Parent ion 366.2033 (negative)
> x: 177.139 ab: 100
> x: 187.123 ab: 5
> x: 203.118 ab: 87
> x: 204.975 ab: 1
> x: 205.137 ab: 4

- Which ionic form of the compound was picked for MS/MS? [M+HCOO]-
- Neutral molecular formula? C17H27N3O3
- Main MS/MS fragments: 203.118 C12H15N2O-; 187.123 C12H15N2-; 177.139 C11H17N2-
- SMILES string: CCC(C)c1nc(C)c(CC(=O)N2CC(O)CC2CO)c(C)n1
- MS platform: Bruker timsTOF Pro 2
- Which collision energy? 40 eV
- Collision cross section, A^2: 196.4
